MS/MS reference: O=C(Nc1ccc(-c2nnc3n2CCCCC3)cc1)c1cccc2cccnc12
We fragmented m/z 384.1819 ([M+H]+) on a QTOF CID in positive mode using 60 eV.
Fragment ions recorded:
big peaks (> 30 %): 128.050; 156.045
mid-size peaks (5–30 %): 175.075
small peaks (≤ 5 %): 155.061; 188.083; 255.124
CCS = 200.9
